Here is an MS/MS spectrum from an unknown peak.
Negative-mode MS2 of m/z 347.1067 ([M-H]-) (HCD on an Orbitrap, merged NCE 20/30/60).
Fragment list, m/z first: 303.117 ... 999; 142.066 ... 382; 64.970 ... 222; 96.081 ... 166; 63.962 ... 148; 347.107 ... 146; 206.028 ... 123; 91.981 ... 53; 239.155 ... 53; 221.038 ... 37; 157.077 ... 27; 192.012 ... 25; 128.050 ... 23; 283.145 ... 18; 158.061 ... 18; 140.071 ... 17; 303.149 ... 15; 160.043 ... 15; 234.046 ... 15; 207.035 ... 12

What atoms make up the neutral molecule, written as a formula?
C17H20N2O4S
2D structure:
CCC1C(C(=O)O)CCN1S(=O)(=O)c1c(C)ccc2cccnc12
